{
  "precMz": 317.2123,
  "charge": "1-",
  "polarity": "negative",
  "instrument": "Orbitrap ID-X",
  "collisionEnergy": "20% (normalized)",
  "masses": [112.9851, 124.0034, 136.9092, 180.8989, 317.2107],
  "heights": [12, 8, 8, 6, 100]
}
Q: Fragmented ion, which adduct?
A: [M-H]-
Q: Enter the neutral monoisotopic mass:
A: 318.2195
Q: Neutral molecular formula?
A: C20H30O3
Q: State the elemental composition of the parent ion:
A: C20H29O3-
